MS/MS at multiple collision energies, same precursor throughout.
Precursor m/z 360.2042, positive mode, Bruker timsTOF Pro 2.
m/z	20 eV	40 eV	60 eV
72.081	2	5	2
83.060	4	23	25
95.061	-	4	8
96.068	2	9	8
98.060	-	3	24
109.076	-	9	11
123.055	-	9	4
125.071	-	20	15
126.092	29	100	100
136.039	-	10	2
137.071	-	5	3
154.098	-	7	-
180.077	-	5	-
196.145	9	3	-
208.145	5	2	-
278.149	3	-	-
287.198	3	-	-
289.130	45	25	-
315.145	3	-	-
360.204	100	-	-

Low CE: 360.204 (C18H26N5O3+) most intense. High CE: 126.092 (C7H12NO+) most intense.
Question: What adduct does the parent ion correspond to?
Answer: [M+H]+
Question: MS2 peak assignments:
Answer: 289.130 C14H17N4O3+; 126.092 C7H12NO+; 125.071 C6H9N2O+; 109.076 C6H9N2+; 98.060 C5H8NO+; 83.060 C4H7N2+
Question: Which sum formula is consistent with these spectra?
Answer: C18H25N5O3
Question: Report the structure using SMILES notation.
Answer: CCN1CCOC(CNC(=O)c2conc2C2CC2)C1c1cncn1C
